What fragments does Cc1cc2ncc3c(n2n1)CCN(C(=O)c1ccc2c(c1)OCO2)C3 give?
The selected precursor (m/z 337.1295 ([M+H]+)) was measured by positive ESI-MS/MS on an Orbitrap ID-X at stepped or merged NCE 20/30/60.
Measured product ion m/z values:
65.0383 (4, C5H5+), 92.0492 (4, C6H6N+), 119.0601 (5), 121.0282 (3, C7H5O2+), 133.0758 (4), 139.0388 (3), 149.0233 (58, C8H5O3+), 160.0869 (93, C9H10N3+), 172.0870 (8, C10H10N3+), 190.0976 (4), 337.1294 (100, C18H17N4O3+)
